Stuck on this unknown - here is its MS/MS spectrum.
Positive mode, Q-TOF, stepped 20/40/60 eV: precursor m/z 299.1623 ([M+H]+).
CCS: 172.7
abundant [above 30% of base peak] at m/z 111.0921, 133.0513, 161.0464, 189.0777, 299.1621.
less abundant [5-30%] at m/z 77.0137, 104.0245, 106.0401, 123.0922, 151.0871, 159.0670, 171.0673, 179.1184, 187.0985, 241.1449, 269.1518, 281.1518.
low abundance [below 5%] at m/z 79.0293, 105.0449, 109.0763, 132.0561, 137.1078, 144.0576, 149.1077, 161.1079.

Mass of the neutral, [M+H]+ basis: 299.1623 - 1.0073 = 298.1550 Da
10 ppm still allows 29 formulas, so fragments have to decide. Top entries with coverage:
C12H19FN6O2 -1.1 ppm, 60%
C15H18N6O +2.7 ppm, 100%
C15H26N2S2 +4.3 ppm, 60%
C15H26N2S2 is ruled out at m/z 133.0513, a fragment that C15H18N6O explains as C6H5N4+.
Best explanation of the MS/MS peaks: C15H18N6O (+2.7 ppm, RDBE 10).
Given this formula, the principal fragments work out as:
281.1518 C15H17N6+, loss of water (H2O)
189.0777 C9H9N4O+, loss of C6H10N2
161.0464 C7H5N4O+, loss of C8H14N2
133.0513 C6H5N4+, loss of C9H14N2O
123.0922 C7H11N2+, loss of C8H8N4O
111.0921 C6H11N2+, loss of C9H8N4O
106.0401 C5H4N3+, loss of C10H15N3O
Substructures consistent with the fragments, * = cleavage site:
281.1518 *CCC(Nc1cnc(C#N)cn1)C(*)c1c(C)nn(C)c1C
189.0777 *C1OCCC1Nc1cnc(C#N)cn1
133.0513 *C(*)Nc1cnc(C#N)cn1
123.0922 *C(*)c1c(C)nn(C)c1C
The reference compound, Cc1nn(C)c(C)c1C1OCCC1Nc1cnc(C#N)cn1, has the formula C15H18N6O.
